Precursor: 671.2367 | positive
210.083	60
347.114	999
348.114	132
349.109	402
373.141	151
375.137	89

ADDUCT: [2M+Na]+
NEUTRAL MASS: 324.1241
FORMULA: C16H21ClN2O3
INSTRUMENT: Bruker timsTOF Pro 2
COLLISION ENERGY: 60 eV
CCS: 257.2
